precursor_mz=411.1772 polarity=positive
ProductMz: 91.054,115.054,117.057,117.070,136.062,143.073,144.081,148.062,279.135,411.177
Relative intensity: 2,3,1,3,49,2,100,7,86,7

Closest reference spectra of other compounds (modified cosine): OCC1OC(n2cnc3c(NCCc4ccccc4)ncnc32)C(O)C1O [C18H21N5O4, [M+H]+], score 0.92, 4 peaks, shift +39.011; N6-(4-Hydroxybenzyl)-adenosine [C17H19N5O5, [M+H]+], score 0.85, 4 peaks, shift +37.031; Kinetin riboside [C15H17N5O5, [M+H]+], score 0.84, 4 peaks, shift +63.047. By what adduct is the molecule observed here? [M+H]+. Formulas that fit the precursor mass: C20H22N6O4 (-0.8 ppm), C15H23ClN10O2 (+1.3 ppm), C21H18N10 (-4.1 ppm), C17H29ClF2N4OS (-4.7 ppm); 72 CHNOPSFCl formulas within 5 ppm. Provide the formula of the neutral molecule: C20H22N6O4. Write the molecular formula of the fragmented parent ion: C20H23N6O4+. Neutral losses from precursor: C5H8O4 (an anhydropentose) to 279.135. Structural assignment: OCC1OC(n2cnc3c(NCCc4c[nH]c5ccccc45)ncnc32)C(O)C1O. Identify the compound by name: A2AR-agonist-1. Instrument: Orbitrap ID-X, MSn scans merged into one pseudo-MS2. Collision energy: stepped or merged NCE 20/30/40/60.
